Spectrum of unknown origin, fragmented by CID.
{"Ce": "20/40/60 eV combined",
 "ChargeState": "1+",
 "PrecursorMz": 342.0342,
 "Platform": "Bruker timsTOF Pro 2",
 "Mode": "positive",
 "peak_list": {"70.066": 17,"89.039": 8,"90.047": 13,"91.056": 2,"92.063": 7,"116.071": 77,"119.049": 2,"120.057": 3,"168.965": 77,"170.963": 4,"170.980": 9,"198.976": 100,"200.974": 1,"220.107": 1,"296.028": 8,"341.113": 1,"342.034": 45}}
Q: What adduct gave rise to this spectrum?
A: [M+H]+
Q: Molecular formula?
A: C14H16BrNO4
Q: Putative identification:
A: (2R)-1-[2-(5-bromo-2-methoxyphenyl)acetyl]pyrrolidine-2-carboxylic acid
Q: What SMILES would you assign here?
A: COc1ccc(Br)cc1CC(=O)N1CCCC1C(=O)O
